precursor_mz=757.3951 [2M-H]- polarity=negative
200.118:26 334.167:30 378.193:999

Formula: C21H25N5O2
Fragments: 378.193 C21H24N5O2-, 334.167 C19H20N5O-
Smiles: CC1Cc2c(C(=O)N3CCC(c4nc5ccccc5[nH]4)CC3)n[nH]c2C(C)O1
Instrument: Bruker timsTOF Pro 2
Collision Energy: 20/40/60 eV combined
Ccs: 281.2
